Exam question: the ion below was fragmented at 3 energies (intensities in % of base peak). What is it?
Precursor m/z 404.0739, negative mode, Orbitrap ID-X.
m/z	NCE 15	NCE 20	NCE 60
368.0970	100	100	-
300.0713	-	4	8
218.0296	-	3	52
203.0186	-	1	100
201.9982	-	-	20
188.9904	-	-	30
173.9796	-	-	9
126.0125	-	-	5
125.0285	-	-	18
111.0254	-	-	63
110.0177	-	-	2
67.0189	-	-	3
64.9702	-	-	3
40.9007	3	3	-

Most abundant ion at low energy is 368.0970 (C17H19FNO5S-); at high energy it is 203.0186 (C8H8FO3S-).
ADDUCT	[M+Cl]-
FORMULA	C17H20FNO5S
SMILES	CCOc1ccc(S(=O)(=O)NCC(O)(c2ccco2)C2CC2)cc1F
